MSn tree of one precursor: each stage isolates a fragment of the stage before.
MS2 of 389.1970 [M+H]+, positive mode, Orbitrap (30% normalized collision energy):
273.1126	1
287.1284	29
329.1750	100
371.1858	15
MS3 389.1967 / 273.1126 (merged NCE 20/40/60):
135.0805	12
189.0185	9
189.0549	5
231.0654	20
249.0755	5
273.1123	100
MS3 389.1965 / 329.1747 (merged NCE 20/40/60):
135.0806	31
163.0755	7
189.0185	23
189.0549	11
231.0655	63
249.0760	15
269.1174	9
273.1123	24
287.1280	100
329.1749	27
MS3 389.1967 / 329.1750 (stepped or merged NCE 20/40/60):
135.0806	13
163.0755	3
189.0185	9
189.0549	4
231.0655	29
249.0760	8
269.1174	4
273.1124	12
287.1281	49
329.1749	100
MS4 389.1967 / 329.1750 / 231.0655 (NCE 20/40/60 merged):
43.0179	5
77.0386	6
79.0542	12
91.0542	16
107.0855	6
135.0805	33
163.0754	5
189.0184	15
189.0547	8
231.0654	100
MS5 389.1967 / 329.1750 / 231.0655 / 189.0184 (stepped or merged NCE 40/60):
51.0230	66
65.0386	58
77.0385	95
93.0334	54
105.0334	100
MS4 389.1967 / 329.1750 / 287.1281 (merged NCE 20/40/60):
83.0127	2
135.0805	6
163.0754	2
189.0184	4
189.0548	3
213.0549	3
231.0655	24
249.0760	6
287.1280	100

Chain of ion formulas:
C22H29O6+, minus C6H12O2 gives C16H17O4+
C22H29O6+, minus C2H4O2 gives C20H25O4+, minus C7H14 gives C13H11O4+, minus C3H6 gives C10H5O4+
C22H29O6+, minus C2H4O2 gives C20H25O4+, minus C3H6 gives C17H19O4+
1. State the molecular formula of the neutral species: C22H28O6
2. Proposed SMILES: CCCC(CC(=O)O)c1c(O)c2c(c3c1OC(C)(C)C=C3)OC(C)C(C)C2=O
3. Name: Calolongic acid
4. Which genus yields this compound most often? Calophyllum
